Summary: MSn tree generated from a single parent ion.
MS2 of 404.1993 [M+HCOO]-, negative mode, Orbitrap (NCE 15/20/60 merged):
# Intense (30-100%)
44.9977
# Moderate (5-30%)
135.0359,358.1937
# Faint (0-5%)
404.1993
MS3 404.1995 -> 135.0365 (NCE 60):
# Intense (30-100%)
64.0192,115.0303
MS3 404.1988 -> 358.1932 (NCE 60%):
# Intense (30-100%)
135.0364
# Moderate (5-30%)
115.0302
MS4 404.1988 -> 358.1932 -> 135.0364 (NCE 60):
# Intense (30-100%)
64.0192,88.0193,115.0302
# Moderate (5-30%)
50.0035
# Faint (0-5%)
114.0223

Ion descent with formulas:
C21H27FN3O4- -(C14H23NO4)-> C7H4FN2-
C21H27FN3O4- -(CH2O2)-> C20H25FN3O2- -(C13H21NO2)-> C7H4FN2-
formula	C20H26FN3O2
smiles	COC1CCCC1CNC(=O)C1CCN(c2ccc(C#N)cc2F)CC1
